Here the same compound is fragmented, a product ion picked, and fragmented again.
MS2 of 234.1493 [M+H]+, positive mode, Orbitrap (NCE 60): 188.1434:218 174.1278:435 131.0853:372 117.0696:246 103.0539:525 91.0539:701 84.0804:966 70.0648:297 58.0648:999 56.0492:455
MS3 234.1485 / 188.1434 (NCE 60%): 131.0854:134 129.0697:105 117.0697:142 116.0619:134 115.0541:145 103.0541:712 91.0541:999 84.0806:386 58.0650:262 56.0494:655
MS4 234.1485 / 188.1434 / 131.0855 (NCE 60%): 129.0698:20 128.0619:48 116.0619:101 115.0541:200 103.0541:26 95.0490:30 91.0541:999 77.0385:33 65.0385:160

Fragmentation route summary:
C14H20NO2+, minus CH2O2 gives C13H18N+, minus C3H7N gives C10H11+
Formula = C14H19NO2
Smiles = CCN1CCC(C(=O)O)(c2ccccc2)CC1
